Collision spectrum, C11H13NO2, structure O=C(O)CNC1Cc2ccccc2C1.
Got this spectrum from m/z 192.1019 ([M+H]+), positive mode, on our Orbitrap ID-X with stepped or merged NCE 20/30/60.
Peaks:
m_z: 117.0696 | ab: 100
m_z: 115.0538 | ab: 46
m_z: 91.0538 | ab: 28
m_z: 192.1018 | ab: 13
m_z: 76.0391 | ab: 5
m_z: 146.0963 | ab: 3
